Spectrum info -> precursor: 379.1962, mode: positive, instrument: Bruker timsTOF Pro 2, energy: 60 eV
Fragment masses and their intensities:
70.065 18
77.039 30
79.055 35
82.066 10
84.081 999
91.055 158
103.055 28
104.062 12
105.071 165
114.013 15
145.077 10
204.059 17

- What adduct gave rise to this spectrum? [M+H]+
- Formula: C22H26N4S
- SMILES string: c1ccc(CCSc2nnc(CN3CCCC3)n2Cc2ccccc2)cc1
